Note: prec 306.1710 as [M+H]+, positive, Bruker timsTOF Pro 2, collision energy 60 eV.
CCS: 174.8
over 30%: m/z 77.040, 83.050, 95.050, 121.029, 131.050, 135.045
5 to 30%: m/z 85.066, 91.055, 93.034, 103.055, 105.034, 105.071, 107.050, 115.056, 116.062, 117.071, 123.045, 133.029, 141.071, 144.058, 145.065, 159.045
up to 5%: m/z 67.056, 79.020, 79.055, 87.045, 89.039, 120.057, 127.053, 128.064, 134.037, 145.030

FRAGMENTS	131.050 C9H7O+; 121.029 C7H5O2+; 95.050 C6H7O+; 83.050 C5H7O+; 77.040 C6H5+
DIAGNOSTIC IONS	77.040 = phenyl
FORMULA	C17H23NO4
RDBE	7
GROUPS	amide; benzene ring
SMILES	O=C(NC1CCOCC1)c1ccccc1OCC1CCCO1
